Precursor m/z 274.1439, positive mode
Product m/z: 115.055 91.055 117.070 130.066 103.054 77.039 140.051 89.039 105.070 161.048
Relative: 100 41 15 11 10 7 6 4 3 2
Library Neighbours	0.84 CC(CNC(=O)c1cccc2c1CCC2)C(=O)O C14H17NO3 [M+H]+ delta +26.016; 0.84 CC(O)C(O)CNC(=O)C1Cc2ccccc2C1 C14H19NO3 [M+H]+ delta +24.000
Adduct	[M+H]+
Formula	C16H19NO3
Smiles	C1(CC)(C(=O)N2CCc3c(cccc3C(=O)O)C2)CC1
Instrument	Bruker timsTOF Pro 2
Collision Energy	60 eV
Ccs	163.7
